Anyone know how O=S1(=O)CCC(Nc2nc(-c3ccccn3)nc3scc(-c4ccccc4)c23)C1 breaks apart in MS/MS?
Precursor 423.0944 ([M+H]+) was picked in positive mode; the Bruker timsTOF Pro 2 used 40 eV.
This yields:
DOMINANT: m/z 305.0857; 331.1012; 423.0948
INTERMEDIATE: m/z 119.0164; 252.0590; 288.0593; 307.0839; 329.0852; 330.0912; 333.1001
MINOR: m/z 357.1167; 359.1314
Ion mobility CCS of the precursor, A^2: 195.2
